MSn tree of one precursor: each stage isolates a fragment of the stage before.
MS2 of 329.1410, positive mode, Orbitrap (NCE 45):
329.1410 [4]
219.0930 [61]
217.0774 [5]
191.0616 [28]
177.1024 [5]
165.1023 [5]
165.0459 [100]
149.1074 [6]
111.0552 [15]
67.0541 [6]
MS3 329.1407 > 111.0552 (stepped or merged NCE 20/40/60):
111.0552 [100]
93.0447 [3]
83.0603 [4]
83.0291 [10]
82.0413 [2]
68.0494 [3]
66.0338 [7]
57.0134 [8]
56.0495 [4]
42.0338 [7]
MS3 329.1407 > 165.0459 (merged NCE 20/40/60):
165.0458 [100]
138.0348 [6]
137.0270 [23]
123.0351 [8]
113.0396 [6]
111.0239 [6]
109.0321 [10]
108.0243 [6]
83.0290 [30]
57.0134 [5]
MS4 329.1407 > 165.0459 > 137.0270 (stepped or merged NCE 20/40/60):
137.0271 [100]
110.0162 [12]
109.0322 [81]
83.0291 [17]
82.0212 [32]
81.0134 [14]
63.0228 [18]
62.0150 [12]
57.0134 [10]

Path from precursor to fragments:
C17H18FN4O2+ -(C12H11FN2O)-> C5H7N2O+
C17H18FN4O2+ -(C9H12N2O)-> C8H6FN2O+ -(CH2N)-> C7H4FNO+
Precursor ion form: [M+H]+. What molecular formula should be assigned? C17H17FN4O2. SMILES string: Cc1ccc(OCC2CCN(c3nc4ccc(F)cc4o3)C2)nn1.
